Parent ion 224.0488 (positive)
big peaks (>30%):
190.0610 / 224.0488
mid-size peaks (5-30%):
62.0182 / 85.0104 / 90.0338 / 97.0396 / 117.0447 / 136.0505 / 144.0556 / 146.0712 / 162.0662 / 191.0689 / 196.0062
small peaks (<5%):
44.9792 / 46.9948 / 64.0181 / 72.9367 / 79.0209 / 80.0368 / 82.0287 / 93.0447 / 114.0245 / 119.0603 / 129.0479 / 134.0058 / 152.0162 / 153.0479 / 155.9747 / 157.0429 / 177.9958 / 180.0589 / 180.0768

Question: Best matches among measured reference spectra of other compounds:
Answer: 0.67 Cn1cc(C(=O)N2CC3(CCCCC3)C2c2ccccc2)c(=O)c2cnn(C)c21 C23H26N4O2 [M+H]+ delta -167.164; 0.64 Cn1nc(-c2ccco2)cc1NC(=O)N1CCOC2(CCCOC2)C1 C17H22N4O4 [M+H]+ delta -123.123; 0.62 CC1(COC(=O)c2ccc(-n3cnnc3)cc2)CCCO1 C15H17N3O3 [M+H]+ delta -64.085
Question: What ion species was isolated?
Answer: [M+H]+
Question: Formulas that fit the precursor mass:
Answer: C9H9N3O2S (-0.1 ppm), C8H11ClFNO3 (+1.7 ppm), C9H6F5N (-2.3 ppm), C7H11FNO4P (+2.5 ppm); 6 CHNOPSFCl formulas within 5 ppm
Question: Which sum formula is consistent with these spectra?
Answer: C9H9N3O2S
Question: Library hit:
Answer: 1-(4-ethyl-1,3-thiazol-2-yl)-1H-pyrazole-4-carboxylic acid
Question: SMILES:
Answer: CCc1csc(-n2cc(C(=O)O)cn2)n1
Question: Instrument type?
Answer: Orbitrap ID-X, MSn scans merged into one pseudo-MS2
Question: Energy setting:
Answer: stepped or merged NCE 20/40/45/60
